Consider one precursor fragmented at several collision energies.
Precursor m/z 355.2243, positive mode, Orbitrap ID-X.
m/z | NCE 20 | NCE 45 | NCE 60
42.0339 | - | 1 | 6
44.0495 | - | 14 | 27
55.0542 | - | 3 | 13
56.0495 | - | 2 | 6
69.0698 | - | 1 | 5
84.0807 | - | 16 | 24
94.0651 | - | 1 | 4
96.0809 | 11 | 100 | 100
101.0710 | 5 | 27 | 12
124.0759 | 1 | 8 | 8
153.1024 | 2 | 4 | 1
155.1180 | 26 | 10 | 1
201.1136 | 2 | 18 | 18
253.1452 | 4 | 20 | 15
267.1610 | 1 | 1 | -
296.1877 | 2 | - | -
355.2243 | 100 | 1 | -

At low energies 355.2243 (C19H27N6O+) dominates the spectrum; 96.0809 (C6H10N+) does so at high energies.
Adduct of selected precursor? [M+H]+
Write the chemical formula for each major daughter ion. 253.1452 C15H17N4+; 201.1136 C11H13N4+; 155.1180 C8H15N2O+; 101.0710 C4H9N2O+; 96.0809 C6H10N+; 84.0807 C5H10N+; 55.0542 C4H7+; 44.0495 C2H6N+
What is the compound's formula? C19H26N6O
Structure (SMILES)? CCc1cc(NC2CCN(CC(=O)NC)CC2)nc(-c2ccncc2)n1
